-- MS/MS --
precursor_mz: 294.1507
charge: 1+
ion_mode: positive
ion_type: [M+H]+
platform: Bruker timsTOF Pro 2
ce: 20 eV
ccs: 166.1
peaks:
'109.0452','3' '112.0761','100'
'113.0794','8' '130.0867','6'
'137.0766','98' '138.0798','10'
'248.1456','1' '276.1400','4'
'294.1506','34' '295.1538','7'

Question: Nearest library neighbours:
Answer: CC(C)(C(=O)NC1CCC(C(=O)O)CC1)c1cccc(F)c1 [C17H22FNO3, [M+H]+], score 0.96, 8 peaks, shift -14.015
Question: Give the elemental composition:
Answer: C16H20FNO3
Question: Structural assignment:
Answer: CC(C)(C(=O)NC1CCC(C(=O)O)C1)c1cccc(F)c1
Question: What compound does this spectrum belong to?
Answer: 3-[2-(3-fluorophenyl)-2-methylpropanamido]cyclopentane-1-carboxylic acid
